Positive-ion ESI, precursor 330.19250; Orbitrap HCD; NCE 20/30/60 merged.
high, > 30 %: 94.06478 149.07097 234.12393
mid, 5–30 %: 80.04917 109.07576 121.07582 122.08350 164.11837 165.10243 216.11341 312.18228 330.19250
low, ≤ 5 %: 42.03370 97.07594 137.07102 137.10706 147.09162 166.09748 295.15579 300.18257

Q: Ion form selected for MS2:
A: [M+H]+
Q: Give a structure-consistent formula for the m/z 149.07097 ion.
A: C8H9N2O+
Q: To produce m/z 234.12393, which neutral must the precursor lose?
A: C5H8N2
Q: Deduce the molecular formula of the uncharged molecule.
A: C17H23N5O2
Q: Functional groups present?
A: amide, aniline nitrogen, pyridine, pyrazole
Q: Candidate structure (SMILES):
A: Cc1c(C2OCCC2NC(=O)c2ccnc(N(C)C)c2)cnn1C
